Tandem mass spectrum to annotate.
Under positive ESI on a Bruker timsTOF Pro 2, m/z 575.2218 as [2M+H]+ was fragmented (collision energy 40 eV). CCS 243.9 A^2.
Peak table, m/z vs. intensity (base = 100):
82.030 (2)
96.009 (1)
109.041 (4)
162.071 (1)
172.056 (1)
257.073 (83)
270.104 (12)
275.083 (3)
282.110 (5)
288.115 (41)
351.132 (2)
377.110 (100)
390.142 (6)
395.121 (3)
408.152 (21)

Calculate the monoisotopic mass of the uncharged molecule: 287.1070. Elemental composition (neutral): C15H14FN3O2. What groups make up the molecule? amide, benzene ring, pyrimidine, aryl fluoride. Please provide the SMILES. CNC(=O)c1cnc(C=Cc2ccc(C)c(F)c2)[nH]c1=O.
